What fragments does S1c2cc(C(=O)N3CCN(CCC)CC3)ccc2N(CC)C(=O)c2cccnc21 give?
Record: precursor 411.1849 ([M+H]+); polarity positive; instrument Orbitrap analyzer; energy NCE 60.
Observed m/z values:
183.0547 (3, C11H7N2O+), 184.0212 (16, C11H6NS+), 199.0320 (8, C11H7N2S+), 200.0159 (12, C11H6NOS+), 202.0318 (9, C11H8NOS+), 212.0170 (62, C12H6NOS+), 212.0811 (3), 213.0000 (5), 223.0499 (4), 227.0270 (100, C12H7N2OS+), 227.0639 (11, C13H11N2S+), 251.0812 (25, C15H11N2O2+), 254.0139 (4, C13H6N2O2S+), 255.0224 (35, C13H7N2O2S+), 255.0583 (35, C14H11N2OS+), 283.0535 (47, C15H11N2O2S+)
